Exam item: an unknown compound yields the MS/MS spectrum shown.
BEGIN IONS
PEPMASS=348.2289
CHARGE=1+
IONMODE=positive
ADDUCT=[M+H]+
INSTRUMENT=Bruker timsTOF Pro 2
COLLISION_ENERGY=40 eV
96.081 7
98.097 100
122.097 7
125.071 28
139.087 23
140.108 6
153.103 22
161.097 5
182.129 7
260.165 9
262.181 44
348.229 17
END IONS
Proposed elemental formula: C19H29N3O3. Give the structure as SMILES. CCc1ccc(OCC(O)CN2CCC(N3CCNC3=O)CC2)cc1.
